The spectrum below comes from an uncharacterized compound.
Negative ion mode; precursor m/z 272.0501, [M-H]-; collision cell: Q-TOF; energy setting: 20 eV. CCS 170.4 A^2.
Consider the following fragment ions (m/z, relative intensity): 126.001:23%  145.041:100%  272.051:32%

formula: C13H11N3O2S
rdbe: 10
groups: amide; benzene ring; thiophene; imidazole
smiles: O=C(NCc1ccc2[nH]c(=O)[nH]c2c1)c1cccs1
